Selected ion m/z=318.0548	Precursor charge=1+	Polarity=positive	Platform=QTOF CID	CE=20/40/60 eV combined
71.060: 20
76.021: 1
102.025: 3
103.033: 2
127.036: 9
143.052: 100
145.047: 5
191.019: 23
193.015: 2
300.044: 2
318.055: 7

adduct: [M+H]+
neutral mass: 317.0468
precursor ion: C12H14F2N3OS2+
fragments: 191.019 C5H9N3OS2+, 145.047 C7H10FS+
formula: C12H13F2N3OS2
rdbe: 7
smiles: s1nc(CS(=O)Cc2c(F)cccc2F)nc1N(C)C
